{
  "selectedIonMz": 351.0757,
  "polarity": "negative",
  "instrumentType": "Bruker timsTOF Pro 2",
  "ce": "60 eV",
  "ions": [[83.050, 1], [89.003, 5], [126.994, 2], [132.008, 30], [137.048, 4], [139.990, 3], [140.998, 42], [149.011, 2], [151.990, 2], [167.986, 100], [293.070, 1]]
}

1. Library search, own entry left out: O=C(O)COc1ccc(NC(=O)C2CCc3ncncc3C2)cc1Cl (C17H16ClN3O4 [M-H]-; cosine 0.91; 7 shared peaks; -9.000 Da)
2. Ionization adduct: [M-H]-
3. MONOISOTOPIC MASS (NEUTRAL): 352.0826
4. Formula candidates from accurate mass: C16H17ClN2O5 (+1.1 ppm), C11H20ClF3N2O3S (-1.6 ppm), C13H17FO10 (+6.8 ppm), C20H17O4P (-9.9 ppm); 123 CHNOPSFCl formulas within 10 ppm
5. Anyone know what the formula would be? C16H17ClN2O5
6. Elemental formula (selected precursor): C16H16ClN2O5-
7. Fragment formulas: 167.986 C7H3ClNO2-, 132.008 C7H2NO2-, 89.003 C6HO-
8. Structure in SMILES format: Cc1noc(C)c1C(C)C(=O)Nc1ccc(OCC(=O)O)c(Cl)c1
